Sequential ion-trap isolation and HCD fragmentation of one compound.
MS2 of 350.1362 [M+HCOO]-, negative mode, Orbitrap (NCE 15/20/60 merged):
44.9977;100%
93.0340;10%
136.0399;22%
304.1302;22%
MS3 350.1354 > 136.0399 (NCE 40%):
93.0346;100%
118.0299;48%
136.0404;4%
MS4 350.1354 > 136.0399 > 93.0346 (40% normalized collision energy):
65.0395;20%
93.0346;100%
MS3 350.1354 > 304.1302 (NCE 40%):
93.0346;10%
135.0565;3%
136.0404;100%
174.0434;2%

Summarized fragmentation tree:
C16H20N3O6- -(C9H14N2O4)-> C7H6NO2- -(CHNO)-> C6H5O-
C16H20N3O6- -(CH2O2)-> C15H18N3O4-
Molecular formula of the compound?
C15H19N3O4
Output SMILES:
CC1CCNC(=O)C1NC(=O)COc1ccc(C(N)=O)cc1
